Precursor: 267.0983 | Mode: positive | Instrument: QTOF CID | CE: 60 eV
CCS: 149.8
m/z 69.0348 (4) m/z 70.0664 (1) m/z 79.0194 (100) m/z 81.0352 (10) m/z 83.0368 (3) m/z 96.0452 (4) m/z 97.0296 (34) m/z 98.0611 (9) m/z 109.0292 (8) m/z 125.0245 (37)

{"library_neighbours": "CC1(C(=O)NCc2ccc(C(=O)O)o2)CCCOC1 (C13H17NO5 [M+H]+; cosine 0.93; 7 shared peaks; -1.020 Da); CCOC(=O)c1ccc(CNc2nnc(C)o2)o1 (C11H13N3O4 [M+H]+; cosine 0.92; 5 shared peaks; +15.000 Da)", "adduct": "[M+H]+", "neutral_mass": "266.0903", "formula": "C12H14N2O5", "smiles": "CN1CC(C(=O)NCc2ccc(C(=O)O)o2)CC1=O", "name": "5-{[(1-methyl-5-oxopyrrolidin-3-yl)formamido]methyl}furan-2-carboxylic acid"}
